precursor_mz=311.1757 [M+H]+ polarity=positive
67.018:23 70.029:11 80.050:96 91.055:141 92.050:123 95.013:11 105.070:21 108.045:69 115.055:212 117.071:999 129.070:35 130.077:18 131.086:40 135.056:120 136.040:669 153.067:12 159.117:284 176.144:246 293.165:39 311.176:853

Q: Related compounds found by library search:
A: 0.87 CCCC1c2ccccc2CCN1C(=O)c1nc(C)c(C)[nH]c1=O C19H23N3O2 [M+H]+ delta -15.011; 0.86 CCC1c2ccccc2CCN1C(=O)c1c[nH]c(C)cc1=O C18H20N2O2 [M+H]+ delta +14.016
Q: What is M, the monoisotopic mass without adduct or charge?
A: 310.1681
Q: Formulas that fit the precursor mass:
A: C19H22N2O2 (+1.0 ppm), C14H25F3N2S (-2.0 ppm), C12H19FN8O (+5.9 ppm), C13H24F2N2O4 (-6.4 ppm), C15H28ClFO3 (-8.6 ppm); 26 CHNOPSFCl formulas within 10 ppm
Q: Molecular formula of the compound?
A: C19H22N2O2
Q: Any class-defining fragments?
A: 91.055 = benzyl/tropylium
Q: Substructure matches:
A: amide; benzene ring; pyridine
Q: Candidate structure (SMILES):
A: CCCC1c2ccccc2CCN1C(=O)c1c[nH]c(C)cc1=O
Q: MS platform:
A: Bruker timsTOF Pro 2
Q: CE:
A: 20/40/60 eV combined
Q: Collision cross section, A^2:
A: 176.8
